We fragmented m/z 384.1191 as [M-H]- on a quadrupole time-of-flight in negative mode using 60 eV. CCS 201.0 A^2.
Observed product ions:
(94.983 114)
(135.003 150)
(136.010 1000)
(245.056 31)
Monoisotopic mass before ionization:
385.1260
Molecular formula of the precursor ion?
C20H19FN3O2S-
Major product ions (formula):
245.056 C13H10FN2S-; 136.010 C6H4N2S-; 135.003 C6H3N2S-
Assign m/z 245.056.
C13H10FN2S-
The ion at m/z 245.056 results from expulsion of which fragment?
C7H9NO2
What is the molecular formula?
C20H20FN3O2S
Number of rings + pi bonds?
12
Which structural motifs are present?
amide; alcohol; benzene ring; thiophene; pyrazole; aryl fluoride
Predicted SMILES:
Cc1nn(Cc2ccc(F)cc2)c2sc(C(=O)NC3CC34CC(O)C4)cc12
